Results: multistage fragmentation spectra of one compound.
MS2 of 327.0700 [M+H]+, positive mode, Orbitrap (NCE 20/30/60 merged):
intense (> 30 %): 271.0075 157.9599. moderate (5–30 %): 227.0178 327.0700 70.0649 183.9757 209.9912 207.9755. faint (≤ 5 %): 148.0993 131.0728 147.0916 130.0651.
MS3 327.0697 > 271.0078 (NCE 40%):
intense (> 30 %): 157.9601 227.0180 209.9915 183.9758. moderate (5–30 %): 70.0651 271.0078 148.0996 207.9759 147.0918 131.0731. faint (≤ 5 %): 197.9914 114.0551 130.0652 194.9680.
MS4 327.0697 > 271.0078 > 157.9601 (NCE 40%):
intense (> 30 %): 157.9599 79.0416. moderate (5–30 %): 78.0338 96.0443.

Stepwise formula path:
C14H20BrN2O2+ -(C4H8)-> C10H12BrN2O2+ -(C5H7NO2)-> C5H5BrN+
formula	C14H19BrN2O2
smiles	CC(C)(C)OC(=O)N1CCCC1c1cncc(Br)c1
